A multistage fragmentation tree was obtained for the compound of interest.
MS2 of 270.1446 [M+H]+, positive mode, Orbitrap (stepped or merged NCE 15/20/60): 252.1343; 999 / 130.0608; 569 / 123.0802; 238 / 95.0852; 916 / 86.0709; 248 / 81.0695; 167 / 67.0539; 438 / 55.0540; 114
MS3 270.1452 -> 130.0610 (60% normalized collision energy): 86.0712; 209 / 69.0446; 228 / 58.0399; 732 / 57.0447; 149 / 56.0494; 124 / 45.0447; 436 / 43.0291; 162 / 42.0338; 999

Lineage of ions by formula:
C12H20N3O4+ -(C8H12O2)-> C4H8N3O2+
1. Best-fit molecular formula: C12H19N3O4
2. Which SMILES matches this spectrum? O=C(CC1(O)CCCCC1)NCCc1nc(=O)o[nH]1
